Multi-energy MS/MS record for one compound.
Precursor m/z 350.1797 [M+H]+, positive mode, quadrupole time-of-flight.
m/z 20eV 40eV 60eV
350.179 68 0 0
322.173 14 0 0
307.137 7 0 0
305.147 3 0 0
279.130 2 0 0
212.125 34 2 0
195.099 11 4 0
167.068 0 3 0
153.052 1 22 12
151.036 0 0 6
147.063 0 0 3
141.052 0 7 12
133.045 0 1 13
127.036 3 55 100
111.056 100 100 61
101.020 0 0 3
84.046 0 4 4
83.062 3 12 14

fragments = 212.125 C12H16F2N+, 195.099 C12H13F2+, 153.052 C9H7F2+, 141.052 C8H7F2+, 133.045 C9H6F+, 127.036 C7H5F2+
formula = C17H21F2N5O
smiles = C1CCN(C(=O)c2cn(CCN)nn2)C1(C)Cc1ccc(F)c(F)c1
